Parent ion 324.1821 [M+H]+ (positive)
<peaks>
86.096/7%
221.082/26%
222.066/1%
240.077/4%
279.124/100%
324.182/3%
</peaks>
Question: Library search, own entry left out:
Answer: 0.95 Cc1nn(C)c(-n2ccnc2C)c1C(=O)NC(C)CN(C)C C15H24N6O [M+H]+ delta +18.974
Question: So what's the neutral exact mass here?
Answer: 323.1746
Question: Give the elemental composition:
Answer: C18H21N5O
Question: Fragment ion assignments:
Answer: 279.124 C16H15N4O+; 221.082 C13H9N4+; 86.096 C5H12N+
Question: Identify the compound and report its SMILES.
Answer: CC(CN(C)C)NC(=O)c1cccc2[nH]c(-c3ccncc3)nc12
Question: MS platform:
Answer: Orbitrap ID-X
Question: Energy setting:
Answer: NCE 30
